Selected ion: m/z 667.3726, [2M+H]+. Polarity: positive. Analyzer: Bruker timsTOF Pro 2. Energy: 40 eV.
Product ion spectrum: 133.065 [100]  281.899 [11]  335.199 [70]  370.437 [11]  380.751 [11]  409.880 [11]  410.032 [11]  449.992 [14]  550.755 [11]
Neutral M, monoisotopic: 333.1841. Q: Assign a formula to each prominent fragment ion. 133.065 C9H9O+. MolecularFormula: C21H23N3O. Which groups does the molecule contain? amide; tertiary amine; nitrile; benzene ring; piperazine. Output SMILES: Cc1ccc(C)c(C(=O)N2CCN(Cc3ccc(C#N)cc3)CC2)c1.
